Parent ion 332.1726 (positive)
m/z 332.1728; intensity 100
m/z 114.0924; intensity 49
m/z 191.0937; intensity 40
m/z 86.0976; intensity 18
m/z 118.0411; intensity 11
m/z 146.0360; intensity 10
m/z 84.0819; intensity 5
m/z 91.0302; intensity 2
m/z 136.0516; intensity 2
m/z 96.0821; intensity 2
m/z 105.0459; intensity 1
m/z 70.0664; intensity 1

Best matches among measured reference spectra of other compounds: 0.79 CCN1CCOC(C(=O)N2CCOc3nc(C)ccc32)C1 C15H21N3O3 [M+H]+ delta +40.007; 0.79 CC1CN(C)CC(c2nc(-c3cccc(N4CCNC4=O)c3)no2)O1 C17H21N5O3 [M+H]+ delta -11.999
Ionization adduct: [M+H]+
neutral_monoisotopic_mass: 331.1644
Candidate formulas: C16H21N5O3 (+2.7 ppm), C15H26ClN3O3 (-2.9 ppm), C13H25ClF3N3O (+4.5 ppm), C8H26ClN9OS (-4.9 ppm); 35 CHNOPSFCl formulas within 10 ppm
Suggest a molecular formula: C16H21N5O3
Exercise: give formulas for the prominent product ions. 191.0937 C9H11N4O+, 146.0360 C7H4N3O+, 118.0411 C6H4N3+, 114.0924 C6H12NO+, 86.0976 C5H12N+, 84.0819 C5H10N+
Exam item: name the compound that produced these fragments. 5-{5-[(2R,6R)-4,6-dimethylmorpholin-2-yl]-1,2,4-oxadiazol-3-yl}-N,N-dimethylpyridine-2-carboxamide
Connectivity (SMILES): CC1CN(C)CC(c2nc(-c3ccc(C(=O)N(C)C)nc3)no2)O1
Instrument: Bruker timsTOF Pro 2
Collision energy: 20/40/60 eV combined
CCS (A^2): 197.1
